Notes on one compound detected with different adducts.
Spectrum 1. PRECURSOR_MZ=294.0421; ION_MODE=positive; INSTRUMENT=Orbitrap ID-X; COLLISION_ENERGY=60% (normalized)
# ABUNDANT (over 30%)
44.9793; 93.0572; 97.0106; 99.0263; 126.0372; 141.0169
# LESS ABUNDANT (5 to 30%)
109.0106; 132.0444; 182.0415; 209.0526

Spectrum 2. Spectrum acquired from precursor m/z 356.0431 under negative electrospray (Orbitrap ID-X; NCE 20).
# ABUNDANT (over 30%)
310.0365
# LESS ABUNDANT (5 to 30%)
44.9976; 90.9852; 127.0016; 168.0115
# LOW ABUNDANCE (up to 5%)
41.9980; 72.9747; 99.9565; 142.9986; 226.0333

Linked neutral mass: 311.0454 from 294.0421 as [M+H-H2O]+; 311.0449 from 356.0431 as [M+HCOO]-
1. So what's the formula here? C14H14FNO2S2
2. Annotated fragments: from the [M+HCOO]- precursor, 310.0365 C14H13FNO2S2-; 127.0016 C6H4FS-; 72.9747 C2HOS-
3. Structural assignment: c1(SCC(=O)NCC(O)c2ccsc2)ccc(F)cc1
